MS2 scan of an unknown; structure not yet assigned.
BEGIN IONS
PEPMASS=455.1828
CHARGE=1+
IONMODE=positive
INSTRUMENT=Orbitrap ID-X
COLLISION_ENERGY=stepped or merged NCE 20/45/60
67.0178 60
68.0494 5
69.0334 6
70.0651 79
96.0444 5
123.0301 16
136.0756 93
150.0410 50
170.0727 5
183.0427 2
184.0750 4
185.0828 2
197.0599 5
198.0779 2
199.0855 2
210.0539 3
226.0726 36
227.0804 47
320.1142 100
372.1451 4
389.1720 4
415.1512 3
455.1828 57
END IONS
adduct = [M+H]+
precursor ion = C25H23N6O3+
diagnostic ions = 70.0651 = pyrrolinium (proline/pyrrolidine immonium)
formula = C25H22N6O3
rdbe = 18
name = Tirabrutinib
smiles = CC#CC(=O)N1CCC(n2c(=O)n(-c3ccc(Oc4ccccc4)cc3)c3c(N)ncnc32)C1
